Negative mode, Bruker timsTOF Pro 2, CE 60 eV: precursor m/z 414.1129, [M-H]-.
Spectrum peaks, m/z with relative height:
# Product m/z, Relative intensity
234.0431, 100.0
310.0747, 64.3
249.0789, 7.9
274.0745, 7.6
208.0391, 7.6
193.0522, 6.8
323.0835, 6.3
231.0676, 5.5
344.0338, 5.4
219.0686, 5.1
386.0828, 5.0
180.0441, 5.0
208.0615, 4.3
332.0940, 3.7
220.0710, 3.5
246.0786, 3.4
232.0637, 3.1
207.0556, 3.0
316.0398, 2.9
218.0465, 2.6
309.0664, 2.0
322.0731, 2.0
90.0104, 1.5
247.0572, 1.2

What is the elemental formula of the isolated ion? C23H17ClN5O-
Major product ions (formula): 386.0828 C21H13ClN5O-; 344.0338 C18H7ClN5O-; 231.0676 C14H7N4-; 208.0615 C11H6N5-; 193.0522 C11H5N4-
Which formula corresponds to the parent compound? C23H18ClN5O
Substructures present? amide, nitrile, benzene ring, aryl chloride
Structure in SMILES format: N#Cc1c(NC(=O)c2ccccc2Cl)n(CC2CCC2)c2nc3ccccc3nc12
